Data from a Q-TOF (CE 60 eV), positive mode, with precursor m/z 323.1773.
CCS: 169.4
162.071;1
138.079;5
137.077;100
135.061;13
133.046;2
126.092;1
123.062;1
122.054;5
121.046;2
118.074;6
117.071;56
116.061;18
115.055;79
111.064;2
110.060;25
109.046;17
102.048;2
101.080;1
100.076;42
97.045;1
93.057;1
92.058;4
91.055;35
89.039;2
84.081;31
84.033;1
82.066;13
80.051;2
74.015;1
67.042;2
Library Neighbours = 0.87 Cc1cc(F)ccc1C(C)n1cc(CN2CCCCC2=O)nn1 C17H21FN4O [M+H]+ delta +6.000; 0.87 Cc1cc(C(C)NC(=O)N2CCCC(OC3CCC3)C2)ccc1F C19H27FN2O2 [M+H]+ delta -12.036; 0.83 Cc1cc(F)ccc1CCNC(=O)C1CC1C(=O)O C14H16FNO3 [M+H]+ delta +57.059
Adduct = [M+H]+
Formula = C17H23FN2O3
Groups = amide; alcohol; benzene ring; piperidine; aryl fluoride
Smiles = CC(=O)N1CCCC(O)(C(=O)NCCc2ccc(F)cc2C)C1
